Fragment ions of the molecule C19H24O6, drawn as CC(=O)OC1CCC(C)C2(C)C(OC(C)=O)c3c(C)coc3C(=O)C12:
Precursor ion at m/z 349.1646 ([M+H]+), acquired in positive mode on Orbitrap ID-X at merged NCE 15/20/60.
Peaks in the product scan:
289.1437   100 [C17H21O4+]
229.1226   44 [C15H17O2+]
247.1331   12 [C15H19O3+]
159.0804   9 [C11H11O+]
123.0439   9 [C7H7O2+]
201.1276   6 [C14H17O+]
199.0754   5 [C13H11O2+]
137.0598   4 [C8H9O2+]
